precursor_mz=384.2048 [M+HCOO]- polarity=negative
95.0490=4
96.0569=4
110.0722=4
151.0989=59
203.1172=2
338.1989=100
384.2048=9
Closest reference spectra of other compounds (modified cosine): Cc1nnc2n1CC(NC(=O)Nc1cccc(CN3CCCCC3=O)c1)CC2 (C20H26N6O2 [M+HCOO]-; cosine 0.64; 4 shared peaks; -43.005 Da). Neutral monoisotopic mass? 339.2059. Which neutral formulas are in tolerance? C19H25N5O (+2.0 ppm), C15H30FNO6 (+2.6 ppm), C18H29NO5 (+6.0 ppm), C13H30ClN5O3 (+8.5 ppm), C12H30N5O4P (+9.0 ppm); 22 CHNOPSFCl formulas within 10 ppm. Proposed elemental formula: C19H25N5O. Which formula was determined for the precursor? C20H26N5O3-. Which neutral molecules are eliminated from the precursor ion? CH2O2 (formic acid from the adduct) to 338.1989. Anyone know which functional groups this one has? urea; benzene ring. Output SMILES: Cc1nc2n(n1)CC(NC(=O)NCC1(C)Cc3ccccc3C1)CC2. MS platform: Bruker timsTOF Pro 2. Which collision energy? 20/40/60 eV combined. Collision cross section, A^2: 202.6.
